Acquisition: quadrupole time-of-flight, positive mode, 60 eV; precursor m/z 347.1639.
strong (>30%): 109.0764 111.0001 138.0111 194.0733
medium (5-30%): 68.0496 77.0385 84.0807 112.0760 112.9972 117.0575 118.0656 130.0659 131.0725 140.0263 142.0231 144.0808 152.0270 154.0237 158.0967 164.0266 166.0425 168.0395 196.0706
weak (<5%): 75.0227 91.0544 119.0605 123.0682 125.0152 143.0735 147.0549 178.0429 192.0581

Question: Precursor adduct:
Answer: [M+H]+
Question: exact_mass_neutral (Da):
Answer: 346.1560
Question: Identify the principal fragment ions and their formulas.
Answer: 194.0733 C11H13ClN+, 166.0425 C9H9ClN+, 152.0270 C8H7ClN+, 140.0263 C7H7ClN+, 138.0111 C7H5ClN+, 130.0659 C9H8N+, 111.0001 C6H4Cl+, 109.0764 C6H9N2+
Question: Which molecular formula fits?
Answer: C18H23ClN4O
Question: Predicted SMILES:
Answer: Cc1n[nH]c(C)c1CC(=O)NC1CCCN(c2ccccc2Cl)C1
